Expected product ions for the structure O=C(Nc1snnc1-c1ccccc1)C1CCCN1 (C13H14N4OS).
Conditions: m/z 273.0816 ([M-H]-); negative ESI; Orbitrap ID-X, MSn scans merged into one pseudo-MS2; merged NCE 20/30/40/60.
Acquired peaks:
41.9982: 12.4 CNO-, 57.9754: 14.8, 115.0424: 6.1, 147.0142: 48.3, 176.0278: 31.4 C8H6N3S-, 216.0352: 100.0 C11H8N2OS-, 245.0742: 16.6 C13H13N2OS-, 273.0797: 16.9 C13H13N4OS-
